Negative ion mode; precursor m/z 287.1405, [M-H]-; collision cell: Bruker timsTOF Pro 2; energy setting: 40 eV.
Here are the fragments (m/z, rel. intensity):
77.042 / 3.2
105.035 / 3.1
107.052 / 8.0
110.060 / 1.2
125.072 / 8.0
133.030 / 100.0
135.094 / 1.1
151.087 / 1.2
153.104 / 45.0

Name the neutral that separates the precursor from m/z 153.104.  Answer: C8H6O2. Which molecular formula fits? C16H20N2O3. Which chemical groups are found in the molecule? amide, phenol, benzene ring, pyrrolidine. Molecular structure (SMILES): O=C(NC1CC1)C1CCCN1C(=O)Cc1ccccc1O.
